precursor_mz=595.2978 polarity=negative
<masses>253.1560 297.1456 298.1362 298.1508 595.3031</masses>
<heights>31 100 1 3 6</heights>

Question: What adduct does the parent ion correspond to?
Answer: [2M-H]-
Question: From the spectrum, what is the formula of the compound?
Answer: C14H22N2O5
Question: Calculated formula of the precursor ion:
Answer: C28H43N4O10-
Question: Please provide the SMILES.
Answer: CNC(=O)C12CCOCC1CN(C(=O)C(C)(C)C(=O)O)C2
Question: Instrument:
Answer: Bruker timsTOF Pro 2
Question: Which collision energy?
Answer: 20 eV
Question: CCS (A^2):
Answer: 228.9
